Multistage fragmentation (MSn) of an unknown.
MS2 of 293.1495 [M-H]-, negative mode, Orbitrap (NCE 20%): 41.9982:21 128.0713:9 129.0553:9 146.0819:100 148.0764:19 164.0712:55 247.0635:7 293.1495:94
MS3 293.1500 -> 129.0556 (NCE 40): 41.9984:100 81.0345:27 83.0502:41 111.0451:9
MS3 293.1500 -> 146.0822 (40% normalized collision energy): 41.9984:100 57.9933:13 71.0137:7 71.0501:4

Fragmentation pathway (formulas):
C15H21N2O4- -(C9H12N2O)-> C6H9O3-
C15H21N2O4- -(C9H9NO)-> C6H12NO3-
Q: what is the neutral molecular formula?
C15H22N2O4
What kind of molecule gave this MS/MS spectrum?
Benzene and substituted derivatives / Benzoic acids and derivatives
Structure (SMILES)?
Cc1cc(C)cc(C(=O)NOCCCCCC(=O)NO)c1
